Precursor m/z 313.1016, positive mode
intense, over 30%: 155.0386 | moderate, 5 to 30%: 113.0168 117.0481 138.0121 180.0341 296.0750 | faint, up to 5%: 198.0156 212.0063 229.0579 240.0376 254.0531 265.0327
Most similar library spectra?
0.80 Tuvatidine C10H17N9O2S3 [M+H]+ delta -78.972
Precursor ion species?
[M+H]+
What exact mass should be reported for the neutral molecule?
312.0939
Empirical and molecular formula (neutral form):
C10H16N8S2
Annotated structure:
CN=C(NC#N)NCCSCc1csc(N=C(N)N)n1
What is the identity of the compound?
Tiotidine
Which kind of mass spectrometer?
Orbitrap ID-X
Collision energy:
30% (normalized)
